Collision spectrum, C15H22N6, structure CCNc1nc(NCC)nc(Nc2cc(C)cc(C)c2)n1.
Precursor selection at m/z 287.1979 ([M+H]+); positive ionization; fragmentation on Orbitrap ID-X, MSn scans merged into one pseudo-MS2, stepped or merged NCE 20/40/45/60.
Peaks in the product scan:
strong (>30%): 287.1979 [C15H23N6+] 172.0869
medium (5-30%): 200.1183 217.1449 124.0869 147.0916 68.0241 96.0554
